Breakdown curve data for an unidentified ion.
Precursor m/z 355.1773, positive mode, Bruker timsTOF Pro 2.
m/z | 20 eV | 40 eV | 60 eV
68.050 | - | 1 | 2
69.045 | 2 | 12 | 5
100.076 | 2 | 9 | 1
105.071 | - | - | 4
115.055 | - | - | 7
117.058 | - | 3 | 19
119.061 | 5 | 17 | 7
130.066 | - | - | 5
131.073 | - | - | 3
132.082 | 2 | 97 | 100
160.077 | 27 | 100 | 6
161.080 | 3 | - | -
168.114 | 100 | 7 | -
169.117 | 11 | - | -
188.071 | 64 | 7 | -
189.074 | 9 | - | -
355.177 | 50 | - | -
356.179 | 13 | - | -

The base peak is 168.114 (C8H14N3O+) when the collision energy is low and 132.082 (C9H10N+) when it is high.
1. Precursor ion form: [M+H]+
2. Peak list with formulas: 188.071 C11H10NO2+; 168.114 C8H14N3O+; 160.077 C10H10NO+; 132.082 C9H10N+; 119.061 C7H7N2+; 117.058 C8H7N+; 69.045 C3H5N2+
3. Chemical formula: C19H22N4O3
4. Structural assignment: COC1CC(c2ncc[nH]2)N(C(=O)CN2C(=O)CCc3ccccc32)C1
